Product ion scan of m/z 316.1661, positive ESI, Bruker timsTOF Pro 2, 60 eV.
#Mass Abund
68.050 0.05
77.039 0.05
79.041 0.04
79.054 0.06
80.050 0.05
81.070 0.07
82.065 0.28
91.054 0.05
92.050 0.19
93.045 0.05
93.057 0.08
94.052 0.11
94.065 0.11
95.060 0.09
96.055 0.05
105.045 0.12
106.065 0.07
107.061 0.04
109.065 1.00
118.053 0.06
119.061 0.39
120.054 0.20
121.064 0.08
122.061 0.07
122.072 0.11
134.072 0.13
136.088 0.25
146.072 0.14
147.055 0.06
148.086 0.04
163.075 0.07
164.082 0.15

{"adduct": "[M+H]+", "formula": "C17H21N3O3", "smiles": "c1(-c2cc(NCc3cc(C)oc3C)n(CCO)n2)ccoc1C"}
